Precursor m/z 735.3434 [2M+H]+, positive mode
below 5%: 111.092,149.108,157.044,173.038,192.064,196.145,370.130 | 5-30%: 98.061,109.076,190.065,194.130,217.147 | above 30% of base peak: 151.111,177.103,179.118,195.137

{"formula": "C16H25N5O3S", "fragments": "194.130 C10H16N3O+, 179.118 C10H15N2O+, 177.103 C10H13N2O+", "smiles": "CCn1cc(C2OCCCC2NS(=O)(=O)c2cn(C(C)C)cn2)cn1", "instrument": "Bruker timsTOF Pro 2", "collision_energy": "60 eV", "ccs": "262.9"}
